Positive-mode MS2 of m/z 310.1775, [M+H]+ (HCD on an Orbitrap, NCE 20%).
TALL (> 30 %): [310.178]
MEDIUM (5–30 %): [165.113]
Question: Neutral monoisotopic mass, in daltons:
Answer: 309.1702
Question: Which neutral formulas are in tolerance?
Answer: C16H19N7 (+0.1 ppm), C12H24FN3O5 (+0.7 ppm), C14H28ClNO4 (-1.5 ppm); 11 CHNOPSFCl formulas within 5 ppm
Question: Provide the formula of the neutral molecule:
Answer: C16H19N7
Question: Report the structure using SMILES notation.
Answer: CCNc1ccnc(N2CCN(c3cccnc3C#N)CC2)n1
